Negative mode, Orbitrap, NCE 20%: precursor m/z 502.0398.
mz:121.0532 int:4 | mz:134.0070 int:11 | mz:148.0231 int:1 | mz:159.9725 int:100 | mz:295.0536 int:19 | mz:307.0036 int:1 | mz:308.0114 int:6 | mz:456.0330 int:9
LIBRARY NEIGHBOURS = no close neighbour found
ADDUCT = [M+HCOO]-
NEUTRAL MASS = 457.0419
FORMULA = C22H17Cl2N3O2S
PRECURSOR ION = C23H18Cl2N3O4S-
FRAGMENTS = 456.0330 C22H16Cl2N3O2S-; 159.9725 C6H4Cl2N-; 134.0070 C7H4NS-
NEUTRAL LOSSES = CH2O2 (formic acid from the adduct) to 456.0330
NAME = diflapolin
SMILES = s1c(COc2ccc(NC(=O)Nc3ccc(Cl)c(Cl)c3)c(C)c2)nc2ccccc12
